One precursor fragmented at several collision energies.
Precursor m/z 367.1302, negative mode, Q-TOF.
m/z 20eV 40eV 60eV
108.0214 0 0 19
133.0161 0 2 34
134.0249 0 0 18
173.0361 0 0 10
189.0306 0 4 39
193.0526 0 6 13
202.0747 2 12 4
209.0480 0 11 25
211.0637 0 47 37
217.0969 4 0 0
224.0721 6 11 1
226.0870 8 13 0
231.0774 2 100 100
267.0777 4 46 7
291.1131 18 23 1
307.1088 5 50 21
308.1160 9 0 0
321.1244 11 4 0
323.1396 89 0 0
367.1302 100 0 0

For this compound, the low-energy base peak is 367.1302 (C20H19N2O5-) and the high-energy base peak is 231.0774 (C12H11N2O3-).
1. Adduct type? [M-H]-
2. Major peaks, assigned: 323.1396 C19H19N2O3-; 321.1244 C19H17N2O3-; 307.1088 C18H15N2O3-; 291.1131 C18H15N2O2-; 267.0777 C15H11N2O3-; 231.0774 C12H11N2O3-; 226.0870 C14H12NO2-; 224.0721 C14H10NO2-
3. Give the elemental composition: C20H20N2O5
4. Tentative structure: COc1ccc(C(=O)N2CCCC2)cc1NC(=O)c1ccc(C(=O)O)cc1
